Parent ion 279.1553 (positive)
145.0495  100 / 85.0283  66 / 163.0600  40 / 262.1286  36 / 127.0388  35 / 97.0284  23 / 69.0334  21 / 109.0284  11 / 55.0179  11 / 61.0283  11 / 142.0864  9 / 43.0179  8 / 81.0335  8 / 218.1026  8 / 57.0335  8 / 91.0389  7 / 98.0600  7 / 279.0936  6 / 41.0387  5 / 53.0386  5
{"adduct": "[M+NH4]+", "formula": "C11H19NO6", "fragments": "262.1286 C11H20NO6+, 163.0600 C6H11O5+, 145.0495 C6H9O4+, 127.0388 C6H7O3+, 109.0284 C6H5O2+, 97.0284 C5H5O2+, 85.0283 C4H5O2+, 69.0334 C4H5O+", "groups": "alcohol, nitrile, glycoside", "smiles": "CC(C#N)C(C)OC1OC(CO)C(O)C(O)C1O", "instrument": "Orbitrap ID-X, MSn scans merged into one pseudo-MS2", "collision_energy": "stepped or merged NCE 15/20/40/60"}
